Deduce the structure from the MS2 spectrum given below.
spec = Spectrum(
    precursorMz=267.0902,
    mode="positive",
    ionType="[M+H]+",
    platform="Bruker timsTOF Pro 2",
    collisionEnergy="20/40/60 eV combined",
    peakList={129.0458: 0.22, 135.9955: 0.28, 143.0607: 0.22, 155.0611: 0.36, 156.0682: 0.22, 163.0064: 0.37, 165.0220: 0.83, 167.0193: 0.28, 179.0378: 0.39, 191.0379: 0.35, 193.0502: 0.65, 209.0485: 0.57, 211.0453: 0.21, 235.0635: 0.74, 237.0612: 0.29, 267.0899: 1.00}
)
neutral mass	266.0822
formula	C13H15ClN2O2
rdbe	7
groups	methoxy, aniline nitrogen, nitrile, benzene ring, morpholine, aryl chloride
name	2-chloro-4-[2-(methoxymethyl)morpholin-4-yl]benzonitrile
smiles	COCC1CN(c2ccc(C#N)c(Cl)c2)CCO1
